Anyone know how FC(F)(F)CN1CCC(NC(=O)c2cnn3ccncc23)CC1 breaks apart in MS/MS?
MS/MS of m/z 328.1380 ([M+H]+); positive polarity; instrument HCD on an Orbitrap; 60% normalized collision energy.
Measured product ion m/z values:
# above 30% of base peak
146.0354
# 5-30%
118.0404
# below 5%
112.0372 91.0293 55.0543
